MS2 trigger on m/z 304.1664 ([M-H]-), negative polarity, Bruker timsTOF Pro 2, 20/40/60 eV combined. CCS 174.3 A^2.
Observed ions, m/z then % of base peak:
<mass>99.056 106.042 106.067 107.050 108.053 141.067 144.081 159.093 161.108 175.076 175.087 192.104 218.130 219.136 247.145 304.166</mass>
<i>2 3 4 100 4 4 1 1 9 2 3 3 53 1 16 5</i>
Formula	C16H23N3O3
Smiles	CCC(Oc1ccccc1C)C(=O)N1CC(NC(=O)NC)C1
